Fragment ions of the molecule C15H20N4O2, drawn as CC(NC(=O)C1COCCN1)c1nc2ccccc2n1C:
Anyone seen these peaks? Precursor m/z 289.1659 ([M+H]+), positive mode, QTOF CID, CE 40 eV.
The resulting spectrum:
strong (>30%): 159.092 [C10H11N2+]
medium (5-30%): 86.061 [C4H8NO+] 133.077 [C8H9N2+]
weak (<5%): 131.061 [C8H7N2+]
